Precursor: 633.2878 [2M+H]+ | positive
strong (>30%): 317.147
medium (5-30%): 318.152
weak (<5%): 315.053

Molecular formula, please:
C15H19F3N2O2
Peak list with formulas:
317.147 C15H20F3N2O2+
MS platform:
Bruker timsTOF Pro 2
CE:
20 eV
CCS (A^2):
223.4
